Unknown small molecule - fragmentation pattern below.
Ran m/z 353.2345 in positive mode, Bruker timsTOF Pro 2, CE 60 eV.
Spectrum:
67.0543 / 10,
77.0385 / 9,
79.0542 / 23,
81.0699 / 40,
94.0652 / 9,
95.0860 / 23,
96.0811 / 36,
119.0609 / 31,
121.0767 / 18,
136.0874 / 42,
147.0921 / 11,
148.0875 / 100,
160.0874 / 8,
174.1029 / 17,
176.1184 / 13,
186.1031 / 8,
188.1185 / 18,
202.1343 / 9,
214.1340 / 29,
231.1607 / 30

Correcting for [M+H]+, the parent compound comes out at 353.2345 - 1.0073 = 352.2272 Da.
With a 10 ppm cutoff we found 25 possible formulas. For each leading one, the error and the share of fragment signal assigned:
C18H29FN4O2 -0.7 ppm, 92%
C21H28N4O +2.6 ppm, 100%
C14H25FN10 +7.0 ppm, 100%
C18H32N4OS -7.0 ppm, 92%
Same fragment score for C21H28N4O and C14H25FN10; reported formula C21H28N4O (error +2.6 ppm, RDBE 10).
Fragment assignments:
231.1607 C13H19N4+, loss of C8H10O
214.1340 C13H16N3+, loss of C8H13NO
148.0875 C8H10N3+, loss of C13H19NO
136.0874 C7H10N3+, loss of C14H19NO
119.0609 C7H7N2+, loss of C14H22N2O
96.0811 C6H10N+, loss of C15H19N3O
95.0860 C7H11+, loss of C14H18N4O
81.0699 C6H9+, loss of C15H20N4O
79.0542 C6H7+, loss of C15H22N4O
Likely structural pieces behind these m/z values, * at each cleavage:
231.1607 *N1CC2CC(C1)N(c1ccnc(C3CC3)n1)C2
214.1340 *CC1CC(C*)N(c2ccnc(C3CC3)n2)C1
148.0875 *CN(*)c1ccnc(C2CC2)n1
136.0874 *N(*)c1ccnc(C2CC2)n1
Taken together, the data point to O=C(CC1CCC2CC12)N1CC2CC(C1)N(c1ccnc(C3CC3)n1)C2 (C21H28N4O).
